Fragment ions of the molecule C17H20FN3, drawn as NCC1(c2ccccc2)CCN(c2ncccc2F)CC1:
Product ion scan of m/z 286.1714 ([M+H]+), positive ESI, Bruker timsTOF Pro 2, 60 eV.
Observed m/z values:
76.0189:19[C5H2N+] 78.0348:8[C5H4N+] 91.0549:57[C7H7+] 96.0250:100[C5H3FN+] 98.0405:11[C5H5FN+] 105.0455:12[C6H5N2+] 115.0548:19[C9H7+] 125.0514:95[C6H6FN2+] 127.0544:9[C10H7+] 128.0625:27 129.0701:12[C10H9+] 144.0811:13[C10H10N+]
CCS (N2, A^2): 164.0
